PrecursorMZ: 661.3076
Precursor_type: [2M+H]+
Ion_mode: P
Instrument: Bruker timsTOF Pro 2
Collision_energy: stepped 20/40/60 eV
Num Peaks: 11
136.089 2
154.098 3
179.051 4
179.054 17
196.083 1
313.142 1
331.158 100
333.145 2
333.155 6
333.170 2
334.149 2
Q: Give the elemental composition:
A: C17H22N4OS
Q: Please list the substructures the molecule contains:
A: amide; thiophene
Q: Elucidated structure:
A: Cc1nnc2n1CC(NC(=O)c1cc3c(s1)CCC(C)C3)CC2
